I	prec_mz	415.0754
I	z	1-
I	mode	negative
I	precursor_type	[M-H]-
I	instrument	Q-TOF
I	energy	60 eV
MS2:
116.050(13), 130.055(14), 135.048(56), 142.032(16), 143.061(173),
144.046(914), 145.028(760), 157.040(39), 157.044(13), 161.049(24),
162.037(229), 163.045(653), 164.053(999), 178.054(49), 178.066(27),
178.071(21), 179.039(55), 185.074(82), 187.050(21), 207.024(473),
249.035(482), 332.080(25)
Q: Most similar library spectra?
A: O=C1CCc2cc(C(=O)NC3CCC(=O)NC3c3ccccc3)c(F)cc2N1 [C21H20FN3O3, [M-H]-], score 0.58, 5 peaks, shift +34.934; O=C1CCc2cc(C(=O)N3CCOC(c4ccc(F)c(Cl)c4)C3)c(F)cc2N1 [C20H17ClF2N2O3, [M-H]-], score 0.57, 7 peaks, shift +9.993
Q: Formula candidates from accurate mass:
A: C18H16F4N2O3S (+2.2 ppm), C14H17ClN6O7 (-4.9 ppm), C19H22ClFO5S (-8.1 ppm); 271 CHNOPSFCl formulas within 10 ppm
Q: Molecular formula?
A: C18H16F4N2O3S
Q: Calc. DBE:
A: 10
Q: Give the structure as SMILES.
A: CC(NS(=O)(=O)c1cc2c(cc1F)NC(=O)CC2)c1ccccc1C(F)(F)F
Q: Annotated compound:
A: 7-fluoro-2-oxo-N-{1-[2-(trifluoromethyl)phenyl]ethyl}-1,2,3,4-tetrahydroquinoline-6-sulfonamide
